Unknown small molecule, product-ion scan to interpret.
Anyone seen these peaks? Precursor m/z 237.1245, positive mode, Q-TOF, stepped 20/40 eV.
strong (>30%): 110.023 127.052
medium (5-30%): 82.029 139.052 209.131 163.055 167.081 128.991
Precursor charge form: [M+H-H2O]+. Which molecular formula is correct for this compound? C12H18N2O4. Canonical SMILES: CCC(CC)(CNC(=O)c1ocnc1C)C(=O)O. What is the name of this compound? 2-ethyl-2-{[(4-methyl-1,3-oxazol-5-yl)formamido]methyl}butanoic acid.
